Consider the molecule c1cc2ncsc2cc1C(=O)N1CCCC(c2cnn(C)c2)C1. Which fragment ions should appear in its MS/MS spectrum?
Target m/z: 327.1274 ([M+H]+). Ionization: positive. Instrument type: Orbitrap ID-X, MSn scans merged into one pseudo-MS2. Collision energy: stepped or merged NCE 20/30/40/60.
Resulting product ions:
63.0229	61	C5H3+
78.0463	11
90.0337	38	C6H4N+
106.9949	23
121.0646	23
134.0058	100	C7H4NS+
162.0008	95	C8H4NOS+
162.0119	24
